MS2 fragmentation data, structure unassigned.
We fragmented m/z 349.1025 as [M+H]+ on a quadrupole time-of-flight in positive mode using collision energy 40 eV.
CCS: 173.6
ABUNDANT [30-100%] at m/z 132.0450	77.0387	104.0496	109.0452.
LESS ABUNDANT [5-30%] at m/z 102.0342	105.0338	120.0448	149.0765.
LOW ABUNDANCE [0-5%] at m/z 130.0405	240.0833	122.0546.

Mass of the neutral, [M+H]+ basis: 349.1025 - 1.0073 = 348.0952 Da
Mass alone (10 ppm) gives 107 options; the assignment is C17H17FN2O3S, error +2.4 ppm, RDBE 10.
Here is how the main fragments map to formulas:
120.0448 C7H6NO+, loss of C10H12FNO2S
109.0452 C7H6F+, loss of C10H12N2O3S; fluorobenzyl
104.0496 C7H6N+, loss of C10H12FNO3S
102.0342 C7H4N+, loss of C10H14FNO3S
77.0387 C6H5+, loss of C11H13FN2O3S; phenyl
Possible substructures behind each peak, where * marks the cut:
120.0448 *c1noc2ccccc12
109.0452 *Cc1cccc(F)c1
77.0387 *c1cccc(*)c1
Pretty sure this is O=S(=O)(Cc1noc2ccccc12)NCCCc1cccc(F)c1 - formula checks out as C17H17FN2O3S.
